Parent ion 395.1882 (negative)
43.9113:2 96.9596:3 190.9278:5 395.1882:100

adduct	[M-H]-
formula	C21H32O5S
fragments	96.9596 HO4S-
class	Sulfated steroids
np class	Terpenoids / Steroids / Pregnane steroids
smiles	CC(=O)C1CCC2C3CC=C4CC(OS(=O)(=O)O)CCC4(C)C3CCC12C
name	pregnenolone sulfate
reported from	Homo sapiens
instrument	Orbitrap ID-X
collision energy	20% (normalized)
